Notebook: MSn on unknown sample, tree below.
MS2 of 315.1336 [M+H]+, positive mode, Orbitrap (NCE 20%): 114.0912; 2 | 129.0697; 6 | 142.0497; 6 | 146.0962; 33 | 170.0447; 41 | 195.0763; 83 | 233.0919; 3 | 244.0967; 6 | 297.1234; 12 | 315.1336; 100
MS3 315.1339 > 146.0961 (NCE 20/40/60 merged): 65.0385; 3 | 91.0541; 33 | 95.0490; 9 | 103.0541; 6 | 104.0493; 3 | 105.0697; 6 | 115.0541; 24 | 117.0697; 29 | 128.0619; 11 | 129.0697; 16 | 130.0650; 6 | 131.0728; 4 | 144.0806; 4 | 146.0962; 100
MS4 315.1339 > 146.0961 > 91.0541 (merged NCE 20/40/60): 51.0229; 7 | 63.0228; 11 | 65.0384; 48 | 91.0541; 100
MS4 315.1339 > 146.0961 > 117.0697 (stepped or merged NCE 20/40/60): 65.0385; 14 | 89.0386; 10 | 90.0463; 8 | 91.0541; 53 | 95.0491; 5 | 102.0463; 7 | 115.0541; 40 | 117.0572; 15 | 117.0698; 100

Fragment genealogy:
C17H19N2O4+ -(C7H7NO4)-> C10H12N+ -(C3H5N)-> C7H7+
C17H19N2O4+ -(C7H7NO4)-> C10H12N+ -(CH3N)-> C9H9+
Q: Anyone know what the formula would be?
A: C17H18N2O4
Q: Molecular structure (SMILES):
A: COc1c[nH]c(C(=O)N2CCOC(c3ccccc3)C2)cc1=O
